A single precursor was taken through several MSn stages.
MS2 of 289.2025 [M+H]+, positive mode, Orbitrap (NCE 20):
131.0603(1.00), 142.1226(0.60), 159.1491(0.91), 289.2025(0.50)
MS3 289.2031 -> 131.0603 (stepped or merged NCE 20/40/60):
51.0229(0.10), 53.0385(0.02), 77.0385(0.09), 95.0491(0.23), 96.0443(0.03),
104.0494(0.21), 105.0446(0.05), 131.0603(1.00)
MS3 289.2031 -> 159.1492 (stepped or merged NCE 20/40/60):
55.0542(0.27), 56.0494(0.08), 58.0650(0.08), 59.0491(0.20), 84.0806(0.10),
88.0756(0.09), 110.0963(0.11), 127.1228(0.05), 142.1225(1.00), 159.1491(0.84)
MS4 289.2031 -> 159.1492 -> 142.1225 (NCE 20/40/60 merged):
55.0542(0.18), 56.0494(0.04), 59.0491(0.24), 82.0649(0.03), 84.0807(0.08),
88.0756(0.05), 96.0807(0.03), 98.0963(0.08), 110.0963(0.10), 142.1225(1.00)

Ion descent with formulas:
C16H25N4O+ -(C8H18N2O)-> C8H7N2+
C16H25N4O+ -(C8H6N2)-> C8H19N2O+ -(H3N)-> C8H16NO+
Molecular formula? C16H24N4O. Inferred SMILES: COCCN1CCC(NCc2ccc3nc[nH]c3c2)CC1.
